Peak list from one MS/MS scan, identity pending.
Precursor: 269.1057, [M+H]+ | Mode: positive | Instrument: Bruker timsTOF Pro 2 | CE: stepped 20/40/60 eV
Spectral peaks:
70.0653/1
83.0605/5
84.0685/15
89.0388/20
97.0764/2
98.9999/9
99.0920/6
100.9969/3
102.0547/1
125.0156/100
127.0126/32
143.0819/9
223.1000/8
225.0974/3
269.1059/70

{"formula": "C13H17ClN2O2", "smiles": "O=C(O)CN1CCN(Cc2cccc(Cl)c2)CC1"}
